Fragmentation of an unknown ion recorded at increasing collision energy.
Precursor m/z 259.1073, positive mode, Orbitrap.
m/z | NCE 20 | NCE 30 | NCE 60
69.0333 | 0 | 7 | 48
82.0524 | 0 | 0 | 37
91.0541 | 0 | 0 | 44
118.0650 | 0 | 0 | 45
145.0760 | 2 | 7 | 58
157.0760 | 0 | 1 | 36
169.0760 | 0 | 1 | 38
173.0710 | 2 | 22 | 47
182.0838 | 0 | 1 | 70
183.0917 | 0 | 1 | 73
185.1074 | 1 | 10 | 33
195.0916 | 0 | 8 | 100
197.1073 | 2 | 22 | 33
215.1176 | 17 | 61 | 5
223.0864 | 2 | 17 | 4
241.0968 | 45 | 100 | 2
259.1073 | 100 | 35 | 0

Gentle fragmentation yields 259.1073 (C14H15N2O3+) as the main ion, while stronger fragmentation makes 195.0916 (C13H11N2+) the main ion.
Question: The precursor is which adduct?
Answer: [M+H]+
Question: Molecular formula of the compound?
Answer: C14H14N2O3
Question: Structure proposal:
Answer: O=C(O)C1CCOC1c1nccn1-c1ccccc1
